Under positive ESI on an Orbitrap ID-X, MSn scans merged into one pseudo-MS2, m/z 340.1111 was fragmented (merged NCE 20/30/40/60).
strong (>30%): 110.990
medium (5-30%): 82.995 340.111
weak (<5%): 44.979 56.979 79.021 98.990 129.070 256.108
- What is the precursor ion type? [M+H]+
- Report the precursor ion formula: C18H18N3O2S+
- Identify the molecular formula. C18H17N3O2S
- What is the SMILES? Cc1noc(C2CN(C(=O)c3cccs3)CC2c2ccccc2)n1
